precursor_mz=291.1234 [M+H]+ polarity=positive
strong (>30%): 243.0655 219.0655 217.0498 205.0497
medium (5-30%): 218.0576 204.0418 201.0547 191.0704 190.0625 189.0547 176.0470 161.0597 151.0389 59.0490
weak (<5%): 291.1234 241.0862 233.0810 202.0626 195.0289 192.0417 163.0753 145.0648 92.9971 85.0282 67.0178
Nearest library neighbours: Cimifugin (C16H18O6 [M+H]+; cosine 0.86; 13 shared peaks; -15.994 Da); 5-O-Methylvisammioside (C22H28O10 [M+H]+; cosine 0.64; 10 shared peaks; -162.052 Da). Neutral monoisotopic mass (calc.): 290.1154. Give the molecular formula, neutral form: C16H18O5. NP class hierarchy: Polyketides; Chromanes. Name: 5-O-Methylvisamminol. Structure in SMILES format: COc1c2c(cc3oc(C)cc(=O)c13)OC(C(C)(C)O)C2. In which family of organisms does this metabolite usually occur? Apiaceae. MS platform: Orbitrap ID-X. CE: NCE 60%.
